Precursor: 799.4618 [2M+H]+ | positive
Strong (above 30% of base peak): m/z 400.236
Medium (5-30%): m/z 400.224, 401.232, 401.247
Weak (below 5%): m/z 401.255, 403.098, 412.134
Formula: C21H29N5O3
Instrument: Bruker timsTOF Pro 2
Collision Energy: 40 eV
